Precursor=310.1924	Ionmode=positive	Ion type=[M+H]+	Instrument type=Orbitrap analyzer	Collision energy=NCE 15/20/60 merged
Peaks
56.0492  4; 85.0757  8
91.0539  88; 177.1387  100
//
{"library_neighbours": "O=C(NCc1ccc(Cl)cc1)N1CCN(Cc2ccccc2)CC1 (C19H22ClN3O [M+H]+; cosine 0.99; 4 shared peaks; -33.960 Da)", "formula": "C19H23N3O", "fragments": "177.1387 C11H17N2+, 91.0539 C7H7+, 85.0757 C4H9N2+, 56.0492 C3H6N+", "smiles": "Cc1cccc(NC(=O)N2CCN(Cc3ccccc3)CC2)c1"}
